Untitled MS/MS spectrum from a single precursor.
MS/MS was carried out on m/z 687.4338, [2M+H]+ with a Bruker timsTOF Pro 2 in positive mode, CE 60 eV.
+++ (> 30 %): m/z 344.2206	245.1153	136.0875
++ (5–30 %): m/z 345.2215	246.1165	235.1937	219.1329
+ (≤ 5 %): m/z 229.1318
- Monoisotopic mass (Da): 343.2121
- What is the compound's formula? C17H25N7O
- What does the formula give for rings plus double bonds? 9
- What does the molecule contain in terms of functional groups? urea, pyrazole
- Structure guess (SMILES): CCCC1CC1NC(=O)Nc1cnn(Cc2nnc3n2CCCC3)c1
